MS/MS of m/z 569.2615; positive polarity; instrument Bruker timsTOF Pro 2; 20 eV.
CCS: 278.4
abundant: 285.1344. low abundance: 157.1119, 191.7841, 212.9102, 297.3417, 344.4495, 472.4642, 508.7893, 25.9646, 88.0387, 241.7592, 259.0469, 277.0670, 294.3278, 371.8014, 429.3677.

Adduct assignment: [2M+H]+
Molecular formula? C15H16N4O2
Interpreted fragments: 285.1344 C15H17N4O2+
Proposed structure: Cn1ccnc1-c1cccc(NC(=O)C2CNC(=O)C2)c1
